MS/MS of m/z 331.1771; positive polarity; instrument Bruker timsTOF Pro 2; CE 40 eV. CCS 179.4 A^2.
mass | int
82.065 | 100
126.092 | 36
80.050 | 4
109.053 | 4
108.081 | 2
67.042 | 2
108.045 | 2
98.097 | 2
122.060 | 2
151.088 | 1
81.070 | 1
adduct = [M+H]+
neutral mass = 330.1692
formula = C17H22N4O3
rdbe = 9
smiles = Cc1noc(COc2ccc(NC(=O)CCC3CCNC3)cc2)n1
